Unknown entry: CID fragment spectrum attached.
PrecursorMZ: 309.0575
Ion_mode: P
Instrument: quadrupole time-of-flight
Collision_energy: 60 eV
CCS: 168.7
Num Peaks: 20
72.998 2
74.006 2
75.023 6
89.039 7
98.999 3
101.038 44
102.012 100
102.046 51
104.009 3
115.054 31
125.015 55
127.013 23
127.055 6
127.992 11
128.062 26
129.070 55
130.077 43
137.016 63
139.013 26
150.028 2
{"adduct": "[M+H]+", "precursor_ion": "C13H14ClN4OS+", "fragments": "137.016 C8H6Cl+; 125.015 C7H6Cl+; 102.012 C2H4N3S+", "diagnostic_ions": "125.015 = chlorobenzyl", "formula": "C13H13ClN4OS", "rdbe": "9", "groups": "urea; benzene ring; aryl chloride", "smiles": "n1cc(NC(=O)NC2(c3ccc(Cl)cc3)CCC2)sn1", "name": "3-[1-(4-chlorophenyl)cyclobutyl]-1-(1,2,3-thiadiazol-5-yl)urea"}
